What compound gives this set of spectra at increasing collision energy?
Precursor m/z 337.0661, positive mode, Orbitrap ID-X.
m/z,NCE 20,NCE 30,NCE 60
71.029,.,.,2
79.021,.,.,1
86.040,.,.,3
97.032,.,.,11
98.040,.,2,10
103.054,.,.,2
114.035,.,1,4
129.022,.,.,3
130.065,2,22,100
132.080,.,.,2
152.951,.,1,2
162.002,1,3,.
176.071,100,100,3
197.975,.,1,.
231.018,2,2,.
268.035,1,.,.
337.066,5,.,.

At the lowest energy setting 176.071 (C10H10NO2+) is the base peak; at the highest, 130.065 (C9H8N+) is.
Note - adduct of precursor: [M+H]+. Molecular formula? C15H13FN2O4S. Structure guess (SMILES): O=C(O)C1Cc2ccccc2CN1S(=O)(=O)c1cncc(F)c1.
